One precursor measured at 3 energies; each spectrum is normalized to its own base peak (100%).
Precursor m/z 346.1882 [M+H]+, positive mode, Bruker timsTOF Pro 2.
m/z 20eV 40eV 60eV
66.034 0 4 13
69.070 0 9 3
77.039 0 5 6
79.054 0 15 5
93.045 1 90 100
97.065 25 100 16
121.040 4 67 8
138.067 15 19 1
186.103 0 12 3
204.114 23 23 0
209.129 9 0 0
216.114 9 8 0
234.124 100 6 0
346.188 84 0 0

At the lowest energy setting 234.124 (C12H16N3O2+) is the base peak; at the highest, 93.045 (C5H5N2+) is.
{"fragments": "234.124 C12H16N3O2+; 204.114 C11H14N3O+; 186.103 C11H12N3+; 138.067 C6H8N3O+; 121.040 C6H5N2O+; 97.065 C6H9O+; 93.045 C5H5N2+; 79.054 C6H7+", "formula": "C17H23N5O3", "name": "5-methyl-N-[(oxan-4-yl)[3-(propan-2-yl)-1,2,4-oxadiazol-5-yl]methyl]pyrazine-2-carboxamide", "smiles": "C(=O)(NC(c1nc(C(C)C)no1)C1CCOCC1)c1cnc(C)cn1"}
